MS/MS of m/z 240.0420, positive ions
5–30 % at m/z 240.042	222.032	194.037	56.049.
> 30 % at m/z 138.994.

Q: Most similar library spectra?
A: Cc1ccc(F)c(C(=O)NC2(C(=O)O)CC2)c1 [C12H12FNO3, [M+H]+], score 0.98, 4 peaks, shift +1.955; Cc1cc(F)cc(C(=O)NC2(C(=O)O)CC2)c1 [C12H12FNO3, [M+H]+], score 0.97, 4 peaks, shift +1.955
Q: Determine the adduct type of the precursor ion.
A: [M+H]+
Q: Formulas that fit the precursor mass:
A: C10H10NO4P (-0.1 ppm), C11H10ClNO3 (-0.8 ppm), C6H11Cl2N5O (+2.8 ppm), C7H11FNO5P (-4.9 ppm); 11 CHNOPSFCl formulas within 5 ppm
Q: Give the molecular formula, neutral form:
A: C11H10ClNO3
Q: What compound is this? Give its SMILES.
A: O=C(NC1(C(=O)O)CC1)c1ccccc1Cl
Q: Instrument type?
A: Orbitrap ID-X
Q: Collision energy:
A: 15% (normalized)
